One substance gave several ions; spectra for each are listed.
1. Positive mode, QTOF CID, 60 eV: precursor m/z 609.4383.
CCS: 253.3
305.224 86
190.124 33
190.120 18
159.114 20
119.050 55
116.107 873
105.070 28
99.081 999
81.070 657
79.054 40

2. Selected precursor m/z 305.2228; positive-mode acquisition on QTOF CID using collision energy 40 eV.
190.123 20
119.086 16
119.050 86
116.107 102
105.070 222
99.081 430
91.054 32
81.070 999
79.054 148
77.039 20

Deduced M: 304.2155 from 609.4383 as [2M+H]+, 304.2155 from 305.2228 as [M+H]+.
{"formula": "C18H28N2O2", "fragments": "from the [2M+H]+ precursor, 190.124 C12H16NO+; 116.107 C6H14NO+; 99.081 C6H11O+; 81.070 C6H9+; 79.054 C6H7+", "smiles": "Cc1ccccc1C(C)(C)CNC(=O)NC1CCCOCC1"}
